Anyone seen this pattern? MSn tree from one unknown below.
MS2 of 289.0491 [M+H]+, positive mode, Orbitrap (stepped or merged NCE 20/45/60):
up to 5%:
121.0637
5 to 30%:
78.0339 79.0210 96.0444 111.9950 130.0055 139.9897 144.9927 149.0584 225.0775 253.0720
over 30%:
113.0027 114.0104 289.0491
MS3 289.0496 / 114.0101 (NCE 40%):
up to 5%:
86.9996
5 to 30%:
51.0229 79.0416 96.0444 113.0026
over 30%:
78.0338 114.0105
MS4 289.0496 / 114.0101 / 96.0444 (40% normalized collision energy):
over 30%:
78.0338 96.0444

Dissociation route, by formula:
C13H10ClN4O2+, minus C8H5N3O2 gives C5H5ClN+
{"formula": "C13H9ClN4O2", "smiles": "O=C(Nc1ccc2[nH]c(=O)[nH]c2c1)c1ccncc1Cl"}
